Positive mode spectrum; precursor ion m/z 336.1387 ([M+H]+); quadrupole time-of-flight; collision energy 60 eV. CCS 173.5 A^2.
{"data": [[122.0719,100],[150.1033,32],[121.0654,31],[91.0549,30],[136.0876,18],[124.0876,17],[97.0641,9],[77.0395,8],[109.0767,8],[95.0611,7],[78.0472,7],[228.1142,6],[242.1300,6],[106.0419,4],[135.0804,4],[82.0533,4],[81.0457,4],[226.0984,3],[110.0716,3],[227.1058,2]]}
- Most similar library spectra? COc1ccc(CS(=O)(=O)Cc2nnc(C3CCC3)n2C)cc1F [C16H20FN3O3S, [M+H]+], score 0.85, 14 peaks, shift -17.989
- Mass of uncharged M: 335.1304
- Candidate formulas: C16H19ClFN5 (+0.4 ppm), C16H21N3O3S (+3.2 ppm), C12H25F3NO2PS (+5.5 ppm), C17H14FN7 (+5.8 ppm), C11H19F2N7OS (-7.6 ppm); 58 CHNOPSFCl formulas within 10 ppm
- Which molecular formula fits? C16H21N3O3S
- Formula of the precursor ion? C16H22N3O3S+
- Can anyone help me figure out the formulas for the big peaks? 150.1033 C8H12N3+, 136.0876 C7H10N3+, 122.0719 C6H8N3+, 121.0654 C8H9O+, 91.0549 C7H7+
- Identify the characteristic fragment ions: 91.0549 = benzyl/tropylium, 77.0395 = phenyl
- Structure, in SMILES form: COc1cccc(CS(=O)(=O)Cc2nnc(C3CCC3)n2C)c1
- Name: 3-cyclobutyl-5-{[(3-methoxyphenyl)methanesulfonyl]methyl}-4-methyl-4H-1,2,4-triazole
